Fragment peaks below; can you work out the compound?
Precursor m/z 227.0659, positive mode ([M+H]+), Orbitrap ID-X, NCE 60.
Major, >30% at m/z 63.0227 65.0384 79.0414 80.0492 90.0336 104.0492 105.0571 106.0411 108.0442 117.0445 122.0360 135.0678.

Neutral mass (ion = [M+H]+): 227.0659 - 1.0073 = 226.0586 Da.
Against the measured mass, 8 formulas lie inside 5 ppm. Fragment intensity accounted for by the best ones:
C7H12F2N2O2S -0.6 ppm, 21%
C9H10N2O5 -1.5 ppm, 100%
C5H6F4N6 -1.7 ppm, 75%
C15H8F2 -3.5 ppm, 18%
C10H11FN2OS +4.5 ppm, 94%
Anyone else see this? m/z 122.0360 fits C7H6O2+ from C9H10N2O5 but nothing from C10H11FN2OS.
With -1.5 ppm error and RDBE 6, C9H10N2O5 fits the fragments better than the alternatives.
Key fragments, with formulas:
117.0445 C7H5N2+, loss of C2H6O5
106.0411 C7H6O+, loss of C2H5N2O4
105.0571 C7H7N+, loss of C2H4NO5
104.0492 C7H6N+, loss of C2H5NO5
90.0336 C6H4N+, loss of C3H7NO5
65.0384 C5H5+, loss of C4H6N2O5
63.0227 C5H3+, loss of C4H8N2O5
Product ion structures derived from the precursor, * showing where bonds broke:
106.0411 *Cc1ccc(O)c(*)c1
The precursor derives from 3-Nitro-L-tyrosine (C9H10N2O5), SMILES NC(Cc1ccc(O)c([N+](=O)[O-])c1)C(=O)O.
